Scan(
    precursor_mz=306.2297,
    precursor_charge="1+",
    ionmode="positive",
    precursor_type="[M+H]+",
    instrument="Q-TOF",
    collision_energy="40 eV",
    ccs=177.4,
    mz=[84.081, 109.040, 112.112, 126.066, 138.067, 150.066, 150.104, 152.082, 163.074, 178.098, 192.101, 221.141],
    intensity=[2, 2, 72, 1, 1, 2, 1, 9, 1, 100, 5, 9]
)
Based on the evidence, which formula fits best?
C16H27N5O
Predicted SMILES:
COc1ccnc(N2CCN(CCN3CCCCC3)CC2)n1
